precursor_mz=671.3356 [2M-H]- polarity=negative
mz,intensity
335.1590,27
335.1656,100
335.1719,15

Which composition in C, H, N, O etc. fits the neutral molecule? C18H20N6O
Fragment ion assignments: 335.1656 C18H19N6O-
Which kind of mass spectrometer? Bruker timsTOF Pro 2
Collision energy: 20 eV
Collision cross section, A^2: 259.0
